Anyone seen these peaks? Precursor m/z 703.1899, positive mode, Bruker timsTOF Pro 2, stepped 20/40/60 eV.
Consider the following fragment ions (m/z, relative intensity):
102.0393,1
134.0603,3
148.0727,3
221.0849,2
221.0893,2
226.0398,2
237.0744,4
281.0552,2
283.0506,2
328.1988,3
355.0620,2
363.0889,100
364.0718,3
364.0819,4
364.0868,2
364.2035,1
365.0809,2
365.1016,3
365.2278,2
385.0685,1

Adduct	[2M+Na]+
Formula	C17H16N4O2S
Groups	amide; methoxy; thioether; benzene ring
Smiles	COc1ccc(-n2cc(C(=O)Nc3cccc(SC)c3)nn2)cc1
